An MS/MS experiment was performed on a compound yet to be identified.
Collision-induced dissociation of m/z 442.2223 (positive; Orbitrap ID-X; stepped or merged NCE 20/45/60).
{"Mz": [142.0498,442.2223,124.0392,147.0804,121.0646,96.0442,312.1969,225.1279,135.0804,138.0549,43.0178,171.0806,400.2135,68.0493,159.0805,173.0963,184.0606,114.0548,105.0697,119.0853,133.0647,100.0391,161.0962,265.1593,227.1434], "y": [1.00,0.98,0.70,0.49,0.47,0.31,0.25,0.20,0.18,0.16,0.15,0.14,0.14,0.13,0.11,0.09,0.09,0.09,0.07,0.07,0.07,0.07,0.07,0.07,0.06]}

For [M+H]+ the neutral molecule weighs 442.2223 - 1.0073 = 441.2150.
50 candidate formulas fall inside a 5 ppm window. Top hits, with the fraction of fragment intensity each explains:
C25H31NO6 -0.3 ppm, 100%
C18H31N7O4S -1.8 ppm, 100%
C18H28FN7O5 +3.2 ppm, 100%
Coverage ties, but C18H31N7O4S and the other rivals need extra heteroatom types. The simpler C25H31NO6 is right (-0.3 ppm; RDBE 11).
My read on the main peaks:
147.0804 C10H11O+, loss of C15H21NO5
142.0498 C6H8NO3+, loss of C19H24O3
124.0392 C6H6NO2+, loss of C19H26O4
121.0646 C8H9O+, loss of C17H23NO5
96.0442 C5H6NO+, loss of C20H26O5
Is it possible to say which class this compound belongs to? Pregnane steroids
Structure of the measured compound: Deflazacort, C25H31NO6, CC(=O)OCC(=O)C12N=C(C)OC1CC1C3CCC4=CC(=O)C=CC4(C)C3C(O)CC12C.
